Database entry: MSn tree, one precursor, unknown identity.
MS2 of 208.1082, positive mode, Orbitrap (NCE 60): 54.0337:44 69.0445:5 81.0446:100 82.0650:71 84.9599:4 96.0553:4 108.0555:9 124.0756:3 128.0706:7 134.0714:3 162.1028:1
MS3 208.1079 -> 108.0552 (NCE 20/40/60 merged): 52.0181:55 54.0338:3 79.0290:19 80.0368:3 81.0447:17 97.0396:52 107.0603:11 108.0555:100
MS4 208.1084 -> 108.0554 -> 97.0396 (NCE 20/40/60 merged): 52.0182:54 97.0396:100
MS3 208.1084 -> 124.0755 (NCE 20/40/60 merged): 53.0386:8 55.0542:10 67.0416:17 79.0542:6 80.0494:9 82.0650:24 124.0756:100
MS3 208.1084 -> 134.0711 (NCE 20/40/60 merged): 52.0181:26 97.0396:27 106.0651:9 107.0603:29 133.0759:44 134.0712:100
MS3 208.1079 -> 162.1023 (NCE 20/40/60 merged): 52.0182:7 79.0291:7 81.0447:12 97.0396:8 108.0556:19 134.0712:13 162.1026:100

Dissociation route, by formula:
C10H14N3O2+ -(C5H8O2)-> C5H6N3+
C10H14N3O2+ -(C3H6O2)-> C7H8N3+
C10H14N3O2+ -(CH2O2)-> C9H12N3+
Q: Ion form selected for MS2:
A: [M+H]+
Q: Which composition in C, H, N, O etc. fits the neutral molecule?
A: C10H13N3O2
Q: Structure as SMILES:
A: O=C(O)C1CCN(c2cnccn2)CC1
